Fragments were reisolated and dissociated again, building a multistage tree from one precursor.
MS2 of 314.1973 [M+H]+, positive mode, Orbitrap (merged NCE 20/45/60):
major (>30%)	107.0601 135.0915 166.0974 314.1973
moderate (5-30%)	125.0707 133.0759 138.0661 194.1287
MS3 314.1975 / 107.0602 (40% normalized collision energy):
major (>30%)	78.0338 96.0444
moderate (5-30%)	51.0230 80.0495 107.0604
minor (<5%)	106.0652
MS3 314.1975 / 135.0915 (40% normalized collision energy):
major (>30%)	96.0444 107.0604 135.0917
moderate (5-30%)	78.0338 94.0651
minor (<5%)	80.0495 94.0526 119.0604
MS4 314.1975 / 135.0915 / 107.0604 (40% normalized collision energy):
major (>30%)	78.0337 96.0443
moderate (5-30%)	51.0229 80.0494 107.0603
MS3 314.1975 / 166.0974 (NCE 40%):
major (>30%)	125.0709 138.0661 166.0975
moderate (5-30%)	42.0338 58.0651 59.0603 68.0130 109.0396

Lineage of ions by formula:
C17H24N5O+, minus C11H17N3O gives C6H7N2+
C17H24N5O+, minus C9H13N3O gives C8H11N2+, minus C2H4 gives C6H7N2+
C17H24N5O+, minus C9H12N2 gives C8H12N3O+
Question: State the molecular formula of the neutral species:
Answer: C17H23N5O
Question: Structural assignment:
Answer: CCOc1cc(N2CCCN(c3ccccn3)CC2)nc(C)n1
